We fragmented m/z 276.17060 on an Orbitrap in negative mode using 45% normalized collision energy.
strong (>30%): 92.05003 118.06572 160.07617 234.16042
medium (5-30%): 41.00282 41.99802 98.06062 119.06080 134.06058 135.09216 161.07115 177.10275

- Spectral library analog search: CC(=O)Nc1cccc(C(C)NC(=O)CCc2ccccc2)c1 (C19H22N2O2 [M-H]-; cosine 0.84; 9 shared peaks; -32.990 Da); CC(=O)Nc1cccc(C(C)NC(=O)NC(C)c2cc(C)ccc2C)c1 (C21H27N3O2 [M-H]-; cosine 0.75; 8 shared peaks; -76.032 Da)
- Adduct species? [M-H]-
- Possible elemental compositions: C10H24ClN7 (-1.1 ppm), C8H20FN9O (+1.4 ppm), C15H23N3O2 (-4.2 ppm), C13H22F3N3 (+4.7 ppm)
- Give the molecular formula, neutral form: C15H23N3O2
- Which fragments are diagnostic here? 41.99802 = cyanate
- Structure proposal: CNCCCC(=O)NC(C)c1cccc(NC(C)=O)c1
